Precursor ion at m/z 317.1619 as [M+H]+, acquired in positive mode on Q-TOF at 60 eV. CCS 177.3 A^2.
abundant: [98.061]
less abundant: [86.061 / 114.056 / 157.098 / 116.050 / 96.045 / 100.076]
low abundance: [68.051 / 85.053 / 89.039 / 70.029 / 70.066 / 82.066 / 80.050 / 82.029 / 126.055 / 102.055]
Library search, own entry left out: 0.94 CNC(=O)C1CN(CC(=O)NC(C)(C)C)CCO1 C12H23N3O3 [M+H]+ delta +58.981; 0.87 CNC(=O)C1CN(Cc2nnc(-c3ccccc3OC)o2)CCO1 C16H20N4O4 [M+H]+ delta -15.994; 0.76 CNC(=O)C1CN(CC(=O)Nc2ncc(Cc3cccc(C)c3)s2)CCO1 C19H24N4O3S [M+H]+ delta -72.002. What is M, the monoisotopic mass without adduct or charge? 316.1535. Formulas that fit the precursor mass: C13H21FN4O4 (-0.2 ppm), C16H20N4O3 (+3.4 ppm), C10H22F2N4O5 (-3.8 ppm), C9H25FN6OS2 (+9.8 ppm); 35 CHNOPSFCl formulas within 10 ppm. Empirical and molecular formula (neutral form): C16H20N4O3. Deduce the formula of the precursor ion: C16H21N4O3+. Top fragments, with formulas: 114.056 C5H8NO2+; 98.061 C5H8NO+; 86.061 C4H8NO+. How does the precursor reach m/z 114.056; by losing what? C11H13N3O. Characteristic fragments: 100.076 = methylene-morpholinium. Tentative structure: CNC(=O)C1CN(CC(=O)NCc2cccc(C#N)c2)CCO1. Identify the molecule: 4-({[(3-cyanophenyl)methyl]carbamoyl}methyl)-N-methylmorpholine-2-carboxamide.
